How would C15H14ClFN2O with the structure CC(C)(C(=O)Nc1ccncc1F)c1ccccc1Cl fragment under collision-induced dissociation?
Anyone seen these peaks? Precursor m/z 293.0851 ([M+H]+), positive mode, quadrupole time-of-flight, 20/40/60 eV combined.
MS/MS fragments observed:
**+++ (above 30% of base peak)** 125.016 153.047 293.085 [C15H15ClFN2O+]
**++ (5-30%)** 113.052 [C5H6FN2+]
**+ (below 5%)** 89.039 99.000 114.036
CCS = 164.6
